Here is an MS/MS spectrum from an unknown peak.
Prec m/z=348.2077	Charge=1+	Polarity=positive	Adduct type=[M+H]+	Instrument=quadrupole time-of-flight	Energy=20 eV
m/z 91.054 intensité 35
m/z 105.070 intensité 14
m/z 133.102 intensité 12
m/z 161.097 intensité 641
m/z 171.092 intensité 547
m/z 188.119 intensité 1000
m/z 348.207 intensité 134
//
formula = C22H25N3O
groups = secondary amine; benzene ring; imidazole
smiles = Cc1cccc2c1OCCCC2NCc1nccn1Cc1ccccc1
